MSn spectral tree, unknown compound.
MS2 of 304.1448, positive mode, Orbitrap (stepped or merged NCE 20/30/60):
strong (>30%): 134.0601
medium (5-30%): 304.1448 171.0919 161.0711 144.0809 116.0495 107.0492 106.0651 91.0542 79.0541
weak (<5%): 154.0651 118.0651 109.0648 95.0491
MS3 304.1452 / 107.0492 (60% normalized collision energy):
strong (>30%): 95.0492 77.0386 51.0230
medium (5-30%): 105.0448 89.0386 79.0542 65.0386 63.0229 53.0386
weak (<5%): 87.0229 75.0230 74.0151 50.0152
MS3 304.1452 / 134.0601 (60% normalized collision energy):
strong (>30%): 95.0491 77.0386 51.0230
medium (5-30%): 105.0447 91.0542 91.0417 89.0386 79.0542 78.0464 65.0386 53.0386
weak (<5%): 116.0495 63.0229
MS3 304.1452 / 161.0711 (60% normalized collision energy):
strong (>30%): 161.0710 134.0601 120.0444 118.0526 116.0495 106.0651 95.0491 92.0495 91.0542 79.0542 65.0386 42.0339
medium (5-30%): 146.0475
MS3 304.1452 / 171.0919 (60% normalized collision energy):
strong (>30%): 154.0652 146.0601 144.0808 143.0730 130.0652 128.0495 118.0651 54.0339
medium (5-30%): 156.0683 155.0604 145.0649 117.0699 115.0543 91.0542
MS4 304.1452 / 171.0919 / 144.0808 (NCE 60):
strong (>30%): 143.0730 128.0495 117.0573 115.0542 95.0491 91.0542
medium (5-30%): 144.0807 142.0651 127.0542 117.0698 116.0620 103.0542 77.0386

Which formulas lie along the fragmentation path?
C19H18N3O+, minus C12H11N3 gives C7H7O+
C19H18N3O+, minus C11H10N2 gives C8H8NO+
C19H18N3O+, minus C10H9N gives C9H9N2O+
C19H18N3O+, minus C8H7NO gives C11H11N2+, minus CHN gives C10H10N+
adduct	[M+H]+
formula	C19H17N3O
class	Organoheterocyclic compounds > Indoles and derivatives > Pyridoindoles
np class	Alkaloids > Anthranilic acid alkaloids > Benzodiazepine alkaloids
name	Evodiamine
smiles	CN1c2ccccc2C(=O)N2CCc3c([nH]c4ccccc34)C21
main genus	Tetradium
